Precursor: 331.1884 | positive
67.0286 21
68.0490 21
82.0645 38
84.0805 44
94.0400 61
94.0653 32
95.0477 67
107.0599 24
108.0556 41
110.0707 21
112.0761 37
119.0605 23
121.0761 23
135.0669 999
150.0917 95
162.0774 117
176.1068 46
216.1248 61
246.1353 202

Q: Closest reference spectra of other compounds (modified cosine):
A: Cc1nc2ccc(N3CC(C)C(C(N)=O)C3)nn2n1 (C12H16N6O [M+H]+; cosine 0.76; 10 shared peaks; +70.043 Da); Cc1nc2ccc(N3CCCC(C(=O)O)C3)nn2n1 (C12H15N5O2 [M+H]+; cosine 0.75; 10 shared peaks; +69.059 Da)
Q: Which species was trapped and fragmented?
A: [M+H]+
Q: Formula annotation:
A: C16H22N6O2
Q: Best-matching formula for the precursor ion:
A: C16H23N6O2+
Q: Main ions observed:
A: 246.1353 C12H16N5O+, 162.0774 C7H8N5+, 150.0917 C9H12NO+, 135.0669 C6H7N4+, 95.0477 C6H7O+
Q: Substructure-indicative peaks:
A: 84.0805 = tetrahydropyridinium (piperidine type)
Q: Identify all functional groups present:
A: amide; alcohol; piperidine
Q: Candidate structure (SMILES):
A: Cc1nc2ccc(N3CCC(C(O)C(=O)NC4CC4)CC3)nn2n1
Q: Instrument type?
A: Bruker timsTOF Pro 2
Q: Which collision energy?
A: 60 eV
Q: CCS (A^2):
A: 186.5
